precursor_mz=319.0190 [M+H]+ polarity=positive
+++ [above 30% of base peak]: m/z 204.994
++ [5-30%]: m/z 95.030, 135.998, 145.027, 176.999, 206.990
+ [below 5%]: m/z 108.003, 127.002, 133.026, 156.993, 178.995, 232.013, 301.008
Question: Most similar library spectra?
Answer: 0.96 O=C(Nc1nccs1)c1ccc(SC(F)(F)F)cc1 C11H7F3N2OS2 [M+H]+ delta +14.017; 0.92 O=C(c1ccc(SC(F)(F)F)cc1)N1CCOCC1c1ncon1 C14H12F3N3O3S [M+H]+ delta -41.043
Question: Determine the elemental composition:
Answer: C12H9F3N2OS2
Question: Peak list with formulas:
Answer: 301.008 C12H8F3N2S2+, 204.994 C8H4F3OS+, 176.999 C7H4F3S+
Question: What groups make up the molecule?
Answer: amide, thioether, benzene ring, thiazole, trifluoromethyl
Question: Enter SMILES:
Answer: c1(C(=O)Nc2ncc(C)s2)ccc(SC(F)(F)F)cc1
Question: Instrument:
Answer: Bruker timsTOF Pro 2
Question: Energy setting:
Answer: 40 eV
Question: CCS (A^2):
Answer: 168.4
